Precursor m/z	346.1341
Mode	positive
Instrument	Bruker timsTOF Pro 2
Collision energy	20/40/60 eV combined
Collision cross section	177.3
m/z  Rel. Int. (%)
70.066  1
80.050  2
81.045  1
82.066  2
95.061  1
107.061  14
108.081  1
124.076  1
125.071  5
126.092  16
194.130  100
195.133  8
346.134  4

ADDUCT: [M+H]+
PRECURSOR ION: C16H20N5O2S+
FORMULA: C16H19N5O2S
RDBE: 10
SMILES: CC(c1nc(-c2cccs2)no1)N1CCOC(Cn2cccn2)C1
